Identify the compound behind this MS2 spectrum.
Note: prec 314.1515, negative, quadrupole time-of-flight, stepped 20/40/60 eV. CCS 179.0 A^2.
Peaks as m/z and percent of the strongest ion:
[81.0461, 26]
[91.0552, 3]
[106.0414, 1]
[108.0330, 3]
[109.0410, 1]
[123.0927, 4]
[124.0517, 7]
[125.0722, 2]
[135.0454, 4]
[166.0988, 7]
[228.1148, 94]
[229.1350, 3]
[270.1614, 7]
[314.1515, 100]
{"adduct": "[M-H]-", "formula": "C17H21N3O3", "smiles": "Cc1nn(C(C)C)cc1C(=O)NCCc1ccc(C(=O)O)cc1"}
